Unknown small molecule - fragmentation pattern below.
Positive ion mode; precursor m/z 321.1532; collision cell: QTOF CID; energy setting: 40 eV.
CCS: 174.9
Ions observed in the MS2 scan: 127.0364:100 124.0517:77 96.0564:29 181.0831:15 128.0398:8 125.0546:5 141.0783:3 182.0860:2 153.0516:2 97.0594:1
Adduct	[M+H]+
Neutral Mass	320.1449
Precursor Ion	C16H19F2N4O+
Fragments	181.0831 C11H11F2+, 127.0364 C7H5F2+, 124.0517 C5H6N3O+
Formula	C16H18F2N4O
Rdbe	9
Groups	amide, benzene ring, aryl fluoride
Smiles	O=C(CCc1nnc[nH]1)NC1(c2ccc(F)cc2F)CCCC1
